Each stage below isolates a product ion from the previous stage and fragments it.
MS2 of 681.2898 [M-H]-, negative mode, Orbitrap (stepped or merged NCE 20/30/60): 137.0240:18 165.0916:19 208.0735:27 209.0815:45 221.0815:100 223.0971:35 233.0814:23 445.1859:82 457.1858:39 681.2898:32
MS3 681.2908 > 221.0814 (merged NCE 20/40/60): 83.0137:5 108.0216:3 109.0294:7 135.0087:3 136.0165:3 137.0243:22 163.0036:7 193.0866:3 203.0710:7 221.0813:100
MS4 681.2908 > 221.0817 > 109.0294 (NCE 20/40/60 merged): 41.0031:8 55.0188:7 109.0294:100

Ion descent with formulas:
C37H45O12- -(C25H32O8)-> C12H13O4-
{"formula": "C37H46O12", "class": "Phenylpropanoids and polyketides > Diarylheptanoids > Linear diarylheptanoids", "smiles": "CCCC(=O)c1c(O)c(Cc2c(O)c(Cc3c(O)c(C)c(OC)c(C(=O)CCC)c3O)c(O)c(C(=O)C(C)CC)c2O)c(O)c(C)c1OC", "name": "Agrimol B"}
